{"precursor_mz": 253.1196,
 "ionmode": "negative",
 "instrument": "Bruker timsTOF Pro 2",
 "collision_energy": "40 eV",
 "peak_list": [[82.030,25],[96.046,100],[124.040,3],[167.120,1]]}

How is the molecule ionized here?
[M-H]-
Formula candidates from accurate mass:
C12H18N2O4 (+0.9 ppm), C10H20F2N2OS (+1.7 ppm), C11H23ClO4 (-6.3 ppm); 15 CHNOPSFCl formulas within 10 ppm
Empirical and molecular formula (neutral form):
C12H18N2O4
Precursor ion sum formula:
C12H17N2O4-
Interpreted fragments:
96.046 C5H6NO-; 82.030 C4H4NO-
What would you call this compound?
2-[(2,4-dimethyl-1,3-oxazol-5-yl)formamido]-3,3-dimethylbutanoic acid
What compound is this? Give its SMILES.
Cc1nc(C)c(C(=O)NC(C(=O)O)C(C)(C)C)o1
